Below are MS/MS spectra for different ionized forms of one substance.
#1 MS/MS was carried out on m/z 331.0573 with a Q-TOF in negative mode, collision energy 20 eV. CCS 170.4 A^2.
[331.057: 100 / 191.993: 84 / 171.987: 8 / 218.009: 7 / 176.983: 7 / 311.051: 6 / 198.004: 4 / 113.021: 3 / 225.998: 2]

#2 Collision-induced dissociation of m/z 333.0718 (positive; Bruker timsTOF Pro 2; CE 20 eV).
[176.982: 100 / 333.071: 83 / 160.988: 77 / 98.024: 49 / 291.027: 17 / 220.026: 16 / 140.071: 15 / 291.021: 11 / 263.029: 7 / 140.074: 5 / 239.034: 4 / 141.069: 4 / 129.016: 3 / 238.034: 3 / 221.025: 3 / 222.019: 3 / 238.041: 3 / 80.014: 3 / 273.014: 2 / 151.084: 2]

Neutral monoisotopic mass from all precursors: 332.0646 from 331.0573 as [M-H]-; 332.0645 from 333.0718 as [M+H]+.
Determine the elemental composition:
C13H14F2N2O4S
Formula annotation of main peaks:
from the [M+H]+ precursor, 291.027 C10H9F2N2O4S+; 263.029 C9H9F2N2O3S+; 176.982 C6H3F2O2S+; 140.071 C7H10NO2+; 98.024 C4H4NO2+
Can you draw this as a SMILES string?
CC(C)N1C(=O)CC(NS(=O)(=O)c2ccc(F)cc2F)C1=O
